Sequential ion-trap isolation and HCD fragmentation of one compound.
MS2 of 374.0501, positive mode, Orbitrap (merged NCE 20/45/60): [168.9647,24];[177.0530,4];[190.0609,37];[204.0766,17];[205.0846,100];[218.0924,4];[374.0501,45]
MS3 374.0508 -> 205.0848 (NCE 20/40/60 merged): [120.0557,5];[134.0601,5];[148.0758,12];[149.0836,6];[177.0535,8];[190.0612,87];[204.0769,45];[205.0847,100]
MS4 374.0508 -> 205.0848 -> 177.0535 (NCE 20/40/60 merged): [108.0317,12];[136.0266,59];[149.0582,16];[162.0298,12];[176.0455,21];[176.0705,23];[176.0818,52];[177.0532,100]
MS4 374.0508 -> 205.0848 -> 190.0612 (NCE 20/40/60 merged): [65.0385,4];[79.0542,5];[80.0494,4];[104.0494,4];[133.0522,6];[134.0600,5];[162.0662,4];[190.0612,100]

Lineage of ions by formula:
C17H17BrN3O2+ -(C7H6Br)-> C10H11N3O2+ -(C2H4)-> C8H7N3O2+
C17H17BrN3O2+ -(C7H6Br)-> C10H11N3O2+ -(CH3)-> C9H8N3O2+
1. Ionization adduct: [M+H]+
2. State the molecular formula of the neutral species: C17H16BrN3O2
3. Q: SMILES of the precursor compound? n12[nH]c(=O)c(Cc3cccc(Br)c3)c1[nH]c1c(c2=O)CCCC1
